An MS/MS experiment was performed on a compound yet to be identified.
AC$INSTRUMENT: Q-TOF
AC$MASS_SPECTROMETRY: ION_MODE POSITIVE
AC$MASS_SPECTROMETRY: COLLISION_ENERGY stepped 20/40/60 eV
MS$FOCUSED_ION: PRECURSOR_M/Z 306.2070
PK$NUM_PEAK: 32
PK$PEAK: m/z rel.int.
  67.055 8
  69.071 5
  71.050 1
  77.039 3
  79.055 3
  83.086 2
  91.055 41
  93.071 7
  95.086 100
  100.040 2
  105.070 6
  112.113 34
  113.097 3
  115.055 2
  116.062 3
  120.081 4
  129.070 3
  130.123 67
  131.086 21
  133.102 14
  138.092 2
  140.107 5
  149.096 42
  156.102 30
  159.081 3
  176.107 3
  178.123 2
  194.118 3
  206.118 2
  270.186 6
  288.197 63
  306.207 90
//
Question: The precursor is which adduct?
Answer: [M+H]+
Question: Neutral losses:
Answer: H2O (water) to 288.197
Question: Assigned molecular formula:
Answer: C18H27NO3
Question: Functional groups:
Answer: amide, alcohol, benzene ring
Question: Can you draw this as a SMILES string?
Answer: CC(c1ccccc1)C(C)(O)C(=O)NCC1CCC(C)(C)O1
